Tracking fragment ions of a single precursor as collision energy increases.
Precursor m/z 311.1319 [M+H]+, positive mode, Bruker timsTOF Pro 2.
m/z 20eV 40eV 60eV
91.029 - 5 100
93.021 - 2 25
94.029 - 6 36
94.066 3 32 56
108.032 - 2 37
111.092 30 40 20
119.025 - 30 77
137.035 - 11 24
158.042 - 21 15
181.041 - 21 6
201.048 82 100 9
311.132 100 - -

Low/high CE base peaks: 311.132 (C14H17F2N4O2+) / 91.029 (C5H3N2+).
{"fragments": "201.048 C8H7F2N2O2+; 181.041 C8H6FN2O2+; 158.042 C7H6F2NO+; 137.035 C6H5N2O2+; 119.025 C6H3N2O+; 111.092 C6H11N2+; 94.066 C6H8N+; 94.029 C5H4NO+", "formula": "C14H16F2N4O2", "smiles": "N#CC1CCN(C(=O)Nc2cccc(OCC(F)F)n2)CC1"}
